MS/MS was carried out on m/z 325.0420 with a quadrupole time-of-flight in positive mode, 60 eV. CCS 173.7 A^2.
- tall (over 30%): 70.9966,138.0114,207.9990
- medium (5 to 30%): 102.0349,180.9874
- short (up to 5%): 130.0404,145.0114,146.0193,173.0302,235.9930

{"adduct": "[M+H]+", "candidate_formulas": "C14H13ClN2O3S (+3.6 ppm), C15H11F2O4P (-4.9 ppm), C17H9FN2O2S (-6.6 ppm), C15H14ClO4P (+9.0 ppm); 114 CHNOPSFCl formulas within 10 ppm", "formula": "C14H13ClN2O3S", "fragments": "235.9930 C11H7ClNOS+, 207.9990 C10H7ClNS+, 173.0302 C10H7NS+", "smiles": "c1(-c2nc(CC(=O)NCCC(=O)O)cs2)ccccc1Cl"}
